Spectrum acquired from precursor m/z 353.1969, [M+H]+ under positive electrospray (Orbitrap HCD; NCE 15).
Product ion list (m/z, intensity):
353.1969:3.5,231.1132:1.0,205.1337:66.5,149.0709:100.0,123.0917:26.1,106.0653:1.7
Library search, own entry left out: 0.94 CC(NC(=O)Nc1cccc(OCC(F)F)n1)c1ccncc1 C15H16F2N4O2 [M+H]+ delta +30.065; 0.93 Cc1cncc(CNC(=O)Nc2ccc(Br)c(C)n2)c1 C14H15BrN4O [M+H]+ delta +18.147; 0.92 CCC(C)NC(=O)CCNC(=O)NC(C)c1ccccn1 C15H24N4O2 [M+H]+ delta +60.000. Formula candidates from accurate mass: C20H24N4O2 (-0.9 ppm), C15H24F4N4O (+2.8 ppm), C13H21FN10O (+3.5 ppm); 20 CHNOPSFCl formulas within 5 ppm. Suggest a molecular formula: C20H24N4O2. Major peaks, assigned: 205.1337 C12H17N2O+; 149.0709 C8H9N2O+; 123.0917 C7H11N2+. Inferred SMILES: c1cccnc1C(C)NC(=O)NC1CCCN(Cc2ccccc2)C1=O.
